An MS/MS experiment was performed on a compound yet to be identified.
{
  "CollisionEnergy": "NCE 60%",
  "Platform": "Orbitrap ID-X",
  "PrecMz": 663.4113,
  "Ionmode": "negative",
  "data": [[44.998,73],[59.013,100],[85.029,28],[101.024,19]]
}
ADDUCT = [M+HCOO]-
NEUTRAL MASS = 618.4132
PRECURSOR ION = C37H59O10-
FRAGMENTS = 101.024 C4H5O3-; 85.029 C4H5O2-; 59.013 C2H3O2-; 44.998 CHO2-
DIAGNOSTIC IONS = 59.013 = acetate or sugar cross-ring ion
FORMULA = C36H58O8
RDBE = 8
CLASS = Lipids and lipid-like molecules > Prenol lipids
NP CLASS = Terpenoids / Triterpenoids
GROUPS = alcohol, glycoside
SMILES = O1C(C)C(O)C(O)C(O)C1OC1CCC2(C)C(CCC3(C)C2C=CC24OCC5(CCC(C)(C)CC52)C(O)CC34C)C1(C)CO
MAIN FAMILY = Apiaceae
